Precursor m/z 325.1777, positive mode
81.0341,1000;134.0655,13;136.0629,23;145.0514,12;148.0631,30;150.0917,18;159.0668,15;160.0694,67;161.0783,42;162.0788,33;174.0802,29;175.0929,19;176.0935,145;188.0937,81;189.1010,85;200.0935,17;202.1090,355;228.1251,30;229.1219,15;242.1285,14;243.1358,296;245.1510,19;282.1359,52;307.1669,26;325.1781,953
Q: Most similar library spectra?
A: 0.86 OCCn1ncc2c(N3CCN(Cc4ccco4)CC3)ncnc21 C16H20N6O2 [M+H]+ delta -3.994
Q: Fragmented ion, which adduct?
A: [M+H]+
Q: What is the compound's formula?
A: C17H20N6O
Q: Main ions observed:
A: 243.1358 C12H15N6+, 202.1090 C10H12N5+, 81.0341 C5H5O+
Q: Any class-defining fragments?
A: 136.0629 = protonated adenine
Q: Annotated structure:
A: c1coc(CN2CCN(c3ncnc4c3ncn4C3CC3)CC2)c1
Q: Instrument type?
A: Bruker timsTOF Pro 2
Q: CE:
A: stepped 20/40/60 eV
Q: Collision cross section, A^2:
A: 181.4
